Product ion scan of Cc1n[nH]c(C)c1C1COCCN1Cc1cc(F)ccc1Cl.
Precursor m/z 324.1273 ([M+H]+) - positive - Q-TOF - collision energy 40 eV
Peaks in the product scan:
- large, 30-100%: 143.007 [C7H5ClF+]
- medium, 5-30%: 97.077 [C5H9N2+] 123.092 139.087 [C7H11N2O+] 186.049 [C9H10ClFN+]
- small, 0-5%: 109.077 124.056 [C7H7FN+] 138.080 157.022 [C8H7ClF+]
